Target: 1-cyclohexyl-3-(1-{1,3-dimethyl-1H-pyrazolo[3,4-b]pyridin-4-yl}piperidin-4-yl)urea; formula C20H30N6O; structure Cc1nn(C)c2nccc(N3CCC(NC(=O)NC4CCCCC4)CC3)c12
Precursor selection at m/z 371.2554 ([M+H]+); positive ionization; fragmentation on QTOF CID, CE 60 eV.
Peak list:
MZ Height annotation
146.0721 8 C8H8N3+
147.0778 9
148.0865 6 C8H10N3+
162.0918 5 C10H12NO+
173.0826 5 C9H9N4+
175.0987 100 C9H11N4+
187.0981 6 C10H11N4+
199.0985 5 C11H11N4+
201.1135 8 C11H13N4+
229.1454 34 C13H17N4+
246.1715 5 C13H20N5+
272.1511 78 C14H18N5O+
Collision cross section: 202.4
